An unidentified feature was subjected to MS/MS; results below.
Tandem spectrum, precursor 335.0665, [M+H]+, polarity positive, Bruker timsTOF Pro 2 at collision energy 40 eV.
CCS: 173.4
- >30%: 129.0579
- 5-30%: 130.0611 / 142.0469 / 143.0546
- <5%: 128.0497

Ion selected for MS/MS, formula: C16H13F2N2O2S+
Fragment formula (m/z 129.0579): C9H7N+
Neutral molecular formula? C16H12F2N2O2S
What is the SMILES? CN(c1cc(F)ccc1F)S(=O)(=O)c1ccc2ncccc2c1
